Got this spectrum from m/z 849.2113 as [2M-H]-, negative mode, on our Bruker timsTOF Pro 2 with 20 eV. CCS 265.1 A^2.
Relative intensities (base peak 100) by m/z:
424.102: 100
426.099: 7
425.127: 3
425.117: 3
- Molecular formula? C18H23N3O5S2
